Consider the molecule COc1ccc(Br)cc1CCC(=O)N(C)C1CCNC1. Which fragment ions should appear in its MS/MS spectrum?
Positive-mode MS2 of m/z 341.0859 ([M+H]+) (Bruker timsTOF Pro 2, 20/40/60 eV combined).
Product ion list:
70.066 3 C4H8N+
73.077 3 C3H9N2+
90.047 5 C7H6+
92.062 2 C7H8+
101.108 33 C5H13N2+
104.063 2 C8H8+
134.073 3 C9H10O+
168.966 23 C7H6Br+
197.969 3 C8H7BrO+
198.976 32 C8H8BrO+
212.991 10 C9H10BrO+
341.086 100 C15H22BrN2O2+
Ion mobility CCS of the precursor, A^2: 166.9
